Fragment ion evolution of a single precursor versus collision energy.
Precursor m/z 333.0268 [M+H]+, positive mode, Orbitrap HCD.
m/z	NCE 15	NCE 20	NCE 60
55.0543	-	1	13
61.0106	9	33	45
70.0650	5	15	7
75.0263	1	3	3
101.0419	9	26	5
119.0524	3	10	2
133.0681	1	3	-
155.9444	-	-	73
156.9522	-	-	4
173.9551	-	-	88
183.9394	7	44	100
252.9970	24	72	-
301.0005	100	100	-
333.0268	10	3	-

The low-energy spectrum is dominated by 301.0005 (C11H14BrN2OS+), the high-energy spectrum by 183.9394 (C6H3BrNO+).
What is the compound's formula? C12H17BrN2O2S. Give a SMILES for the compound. COC(CCSC)CNC(=O)c1cncc(Br)c1.
